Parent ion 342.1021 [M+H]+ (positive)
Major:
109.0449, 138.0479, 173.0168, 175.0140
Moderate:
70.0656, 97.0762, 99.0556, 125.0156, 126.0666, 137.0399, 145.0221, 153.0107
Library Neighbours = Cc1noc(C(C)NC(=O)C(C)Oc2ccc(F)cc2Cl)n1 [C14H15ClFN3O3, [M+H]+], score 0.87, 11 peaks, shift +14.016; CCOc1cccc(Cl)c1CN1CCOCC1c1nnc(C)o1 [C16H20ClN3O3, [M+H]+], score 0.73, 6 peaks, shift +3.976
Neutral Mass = 341.0942
Candidate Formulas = C11H18F2N3O5P (-1.1 ppm), C15H17ClFN3O3 (+1.7 ppm), C11H19NO11 (-2.9 ppm), C8H14ClF2N9O2 (+6.2 ppm), C15H17ClF5N (-6.3 ppm); 77 CHNOPSFCl formulas within 10 ppm
Formula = C15H17ClFN3O3
Precursor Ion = C15H18ClFN3O3+
Fragments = 173.0168 C8H7ClFO+; 145.0221 C7H7ClF+; 137.0399 C8H6FO+; 126.0666 C5H8N3O+; 125.0156 C7H6Cl+; 109.0449 C7H6F+; 99.0556 C4H7N2O+; 70.0656 C4H8N+
Diagnostic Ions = 125.0156 = chlorobenzyl; 109.0449 = fluorobenzyl
Smiles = CCc1noc(CN(C)C(=O)C(C)Oc2ccc(F)cc2Cl)n1
Name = 2-(2-chloro-4-fluorophenoxy)-N-[(3-ethyl-1,2,4-oxadiazol-5-yl)methyl]-N-methylpropanamide
Instrument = Bruker timsTOF Pro 2
Collision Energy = 40 eV
Ccs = 173.9
